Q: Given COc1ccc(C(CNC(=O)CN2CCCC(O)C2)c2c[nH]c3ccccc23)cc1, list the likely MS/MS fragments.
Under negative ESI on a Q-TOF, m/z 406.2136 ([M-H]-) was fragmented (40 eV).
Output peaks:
139.087 11 C7H11N2O-
157.098 21 C7H13N2O2-
220.077 100 C15H10NO-
221.085 84 C15H11NO-
233.083 3 C16H11NO-
236.110 10 C16H14NO-
248.106 9 C17H14NO-
406.215 34 C24H28N3O3-
